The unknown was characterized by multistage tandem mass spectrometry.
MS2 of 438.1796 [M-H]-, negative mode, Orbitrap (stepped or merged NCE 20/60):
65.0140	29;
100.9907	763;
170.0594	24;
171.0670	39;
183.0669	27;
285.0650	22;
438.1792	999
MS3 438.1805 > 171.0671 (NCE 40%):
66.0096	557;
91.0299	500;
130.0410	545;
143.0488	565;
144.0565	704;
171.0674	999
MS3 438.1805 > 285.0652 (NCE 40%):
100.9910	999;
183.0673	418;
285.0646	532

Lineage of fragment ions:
C22H25ClN7O- -(C13H18ClN3O)-> C9H7N4-
C22H25ClN7O- -(C9H15NO)-> C13H10ClN6-
From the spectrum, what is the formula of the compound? C22H26ClN7O. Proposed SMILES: O=C(C1CCCN(c2ccc3[nH]c(C4(n5cc(Cl)cn5)CC4)nc3n2)C1)N1CCCC1.
